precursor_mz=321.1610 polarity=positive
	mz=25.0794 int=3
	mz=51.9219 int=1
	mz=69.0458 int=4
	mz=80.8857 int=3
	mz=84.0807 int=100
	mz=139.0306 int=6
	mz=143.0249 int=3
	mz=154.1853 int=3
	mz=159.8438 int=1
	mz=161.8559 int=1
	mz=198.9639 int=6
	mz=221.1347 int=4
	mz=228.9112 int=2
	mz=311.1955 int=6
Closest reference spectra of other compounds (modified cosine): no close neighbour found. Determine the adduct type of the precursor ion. [M+H]+. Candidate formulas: C17H21FN2O3 (+0.3 ppm), C15H23F3N2S (+1.0 ppm), C15H26FO4P (-4.8 ppm), C16H26ClFO3 (-5.4 ppm), C15H18F2N6 (-7.4 ppm); 33 CHNOPSFCl formulas within 10 ppm. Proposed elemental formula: C17H21FN2O3. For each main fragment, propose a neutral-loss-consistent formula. 84.0807 C5H10N+. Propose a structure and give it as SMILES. O=C(NC1(C(=O)NCC2CC2)CCCC1)c1c(O)cccc1F. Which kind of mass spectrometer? Bruker timsTOF Pro 2. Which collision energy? 40 eV. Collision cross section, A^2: 231.3.
